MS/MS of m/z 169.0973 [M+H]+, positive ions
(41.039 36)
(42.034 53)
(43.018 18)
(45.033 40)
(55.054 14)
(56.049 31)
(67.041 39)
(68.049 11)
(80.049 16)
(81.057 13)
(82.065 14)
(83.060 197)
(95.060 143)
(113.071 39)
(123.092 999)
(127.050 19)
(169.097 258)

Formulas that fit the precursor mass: C8H12N2O2 (+0.9 ppm)
Which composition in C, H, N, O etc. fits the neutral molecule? C8H12N2O2
Peak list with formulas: 123.092 C7H11N2+; 113.071 C5H9N2O+; 95.060 C5H7N2+; 83.060 C4H7N2+; 45.033 C2H5O+
Can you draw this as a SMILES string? CCC(C(=O)O)n1ccc(C)n1
Which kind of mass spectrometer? Orbitrap ID-X, MSn scans merged into one pseudo-MS2
Collision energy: stepped or merged NCE 20/30/40/60
